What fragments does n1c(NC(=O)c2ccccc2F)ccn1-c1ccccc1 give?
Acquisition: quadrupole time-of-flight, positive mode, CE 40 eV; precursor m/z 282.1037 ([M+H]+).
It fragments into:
**Weak (up to 5%)** 89.039 [C7H5+]	115.055
**Medium (5 to 30%)** 95.030 [C6H4F+]	142.053	143.060 [C9H7N2+]
**Strong (over 30%)** 116.050	123.025 [C7H4FO+]	264.094 [C16H11FN3+]
Ion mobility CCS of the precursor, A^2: 162.8
